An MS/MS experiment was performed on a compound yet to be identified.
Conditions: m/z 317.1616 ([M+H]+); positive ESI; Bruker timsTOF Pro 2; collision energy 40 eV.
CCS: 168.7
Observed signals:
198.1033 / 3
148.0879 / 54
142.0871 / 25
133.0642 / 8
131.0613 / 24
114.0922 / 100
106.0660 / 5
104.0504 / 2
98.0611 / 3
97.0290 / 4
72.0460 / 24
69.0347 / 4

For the [M+H]+ case the neutral comes to 317.1616 - 1.0073 = 316.1543 Da.
Entry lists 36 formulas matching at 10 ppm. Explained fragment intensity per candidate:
C9H20N10OS +0.3 ppm, 100%
C16H20N4O3 +2.5 ppm, 100%
C10H21N8O2P +5.7 ppm, 100%
C9H17FN10O2 +7.4 ppm, 100%
C11H18F2N8O -9.0 ppm, 100%
Result: C16H20N4O3 (+2.5 ppm, RDBE 9). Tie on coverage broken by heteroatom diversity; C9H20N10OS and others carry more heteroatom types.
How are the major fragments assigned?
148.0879 C8H10N3+, loss of C8H11NO3
142.0871 C7H12NO2+, loss of C9H9N3O
114.0922 C6H12NO+, loss of C10H9N3O2
106.0660 C7H8N+, loss of C9H13N3O3
72.0460 C3H6NO+, loss of C13H15N3O2
These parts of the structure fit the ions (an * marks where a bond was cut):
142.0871 *C1CCC(C(=O)N(C)C)O1
114.0922 *CCC(*)C(=O)N(C)C
106.0660 *c1ncccc1CC
72.0460 *C(=O)N(C)C
Verdict: (2R,5S)-5-[3-(3-ethylpyridin-2-yl)-1,2,4-oxadiazol-5-yl]-N,N-dimethyloxolane-2-carboxamide, formula C16H20N4O3, SMILES C1(c2nc(-c3ncccc3CC)no2)CCC(C(=O)N(C)C)O1.
